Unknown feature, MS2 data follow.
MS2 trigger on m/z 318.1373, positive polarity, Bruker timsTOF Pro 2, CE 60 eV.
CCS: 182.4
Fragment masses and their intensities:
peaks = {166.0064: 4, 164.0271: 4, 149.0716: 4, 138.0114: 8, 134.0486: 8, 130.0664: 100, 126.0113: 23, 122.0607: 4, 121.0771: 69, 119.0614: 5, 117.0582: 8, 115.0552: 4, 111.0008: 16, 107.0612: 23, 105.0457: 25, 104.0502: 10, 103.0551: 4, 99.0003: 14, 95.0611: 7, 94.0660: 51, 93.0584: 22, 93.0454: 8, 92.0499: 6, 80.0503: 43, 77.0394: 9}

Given [M+H]+, one obtains M = 318.1373 - 1.0073 = 317.1300 Da.
Formula: C17H20ClN3O, +1.7 ppm, RDBE 9 (one of 42 candidates at 10 ppm).
Fragment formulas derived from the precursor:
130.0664 C9H8N+, loss of C8H13ClN2O
126.0113 C6H5ClN+, loss of C11H16N2O
111.0008 C6H4Cl+, loss of C11H17N3O
107.0612 C6H7N2+, loss of C11H14ClNO
94.0660 C6H8N+, loss of C11H13ClN2O
93.0584 C6H7N+, loss of C11H14ClN2O
80.0503 C5H6N+, loss of C12H15ClN2O
Substructures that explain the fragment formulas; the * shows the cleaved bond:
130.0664 *c1ccc(N(*)C(C)C)cc1
126.0113 *N(*)c1ccc(Cl)cc1
111.0008 *c1ccc(Cl)cc1
Candidate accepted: CC(C)N(C(=O)C1CC1c1cnn(C)c1)c1ccc(Cl)cc1, C17H20ClN3O.
